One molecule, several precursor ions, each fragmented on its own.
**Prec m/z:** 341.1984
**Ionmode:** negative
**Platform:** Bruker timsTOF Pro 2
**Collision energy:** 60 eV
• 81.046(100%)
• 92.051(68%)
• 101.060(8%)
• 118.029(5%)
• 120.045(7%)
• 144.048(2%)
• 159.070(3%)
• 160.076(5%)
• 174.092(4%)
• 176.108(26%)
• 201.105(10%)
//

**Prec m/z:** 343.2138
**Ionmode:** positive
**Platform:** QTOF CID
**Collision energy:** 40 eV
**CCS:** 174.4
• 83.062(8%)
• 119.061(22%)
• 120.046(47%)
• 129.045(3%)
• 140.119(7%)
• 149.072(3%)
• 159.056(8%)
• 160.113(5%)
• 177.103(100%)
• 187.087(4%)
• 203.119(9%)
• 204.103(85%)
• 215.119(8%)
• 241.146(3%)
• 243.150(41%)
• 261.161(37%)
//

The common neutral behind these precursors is 342.2057 from 341.1984 as [M-H]-; 342.2065 from 343.2138 as [M+H]+.
Formula: C19H26N4O2
Fragments: from the [M+H]+ precursor, 261.161 C15H21N2O2+; 243.150 C15H19N2O+; 204.103 C12H14NO2+; 177.103 C10H13N2O+; 120.046 C7H6NO+
Name: 2-(2,2-dimethylpropanamido)-N-[3-(2-methyl-1H-imidazol-1-yl)propyl]benzamide
Smiles: Cc1nccn1CCCNC(=O)c1ccccc1NC(=O)C(C)(C)C
